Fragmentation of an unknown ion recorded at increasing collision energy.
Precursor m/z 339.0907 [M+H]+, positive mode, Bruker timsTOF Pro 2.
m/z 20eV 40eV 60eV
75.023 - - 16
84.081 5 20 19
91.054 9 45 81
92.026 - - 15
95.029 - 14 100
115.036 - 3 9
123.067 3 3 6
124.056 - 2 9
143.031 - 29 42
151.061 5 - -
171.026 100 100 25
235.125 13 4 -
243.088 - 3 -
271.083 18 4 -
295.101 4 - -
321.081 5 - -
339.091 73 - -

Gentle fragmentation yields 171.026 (C8H5F2O2+) as the main ion, while stronger fragmentation makes 95.029 (C6H4F+) the main ion.
Note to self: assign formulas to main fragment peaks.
171.026 C8H5F2O2+; 143.031 C7H5F2O+; 95.029 C6H4F+; 75.023 C6H3+
What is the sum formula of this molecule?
C14H12F2N4O4
Structure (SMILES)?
O=C(O)C1Cn2cnnc2CN1C(=O)c1cccc(OC(F)F)c1
